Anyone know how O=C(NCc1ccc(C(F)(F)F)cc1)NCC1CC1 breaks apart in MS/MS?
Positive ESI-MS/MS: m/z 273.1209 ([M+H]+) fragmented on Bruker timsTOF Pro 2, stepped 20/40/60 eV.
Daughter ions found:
273.1213	61 C13H16F3N2O+;
219.0746	15 C9H10F3N2O+;
176.0690	3 C8H9F3N+;
159.0423	100 C8H6F3+;
139.0360	4;
119.0294	4 C8H4F+;
109.0451	41 C7H6F+;
83.0299	3;
72.0812	8 C4H10N+
Ion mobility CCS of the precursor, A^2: 160.5
